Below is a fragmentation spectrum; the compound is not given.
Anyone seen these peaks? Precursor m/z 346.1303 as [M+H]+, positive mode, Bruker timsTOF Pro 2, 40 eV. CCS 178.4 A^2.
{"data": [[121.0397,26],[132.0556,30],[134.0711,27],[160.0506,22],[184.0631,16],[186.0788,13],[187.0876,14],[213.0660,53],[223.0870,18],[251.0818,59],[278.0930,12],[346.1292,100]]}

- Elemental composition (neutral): C19H15N5O2
- Top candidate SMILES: Cc1nnc2ccc(C(=O)Nc3cccc(Oc4ccncc4)c3)cn12
- Identify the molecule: 3-methyl-N-[3-(pyridin-4-yloxy)phenyl]-[1,2,4]triazolo[4,3-a]pyridine-6-carboxamide
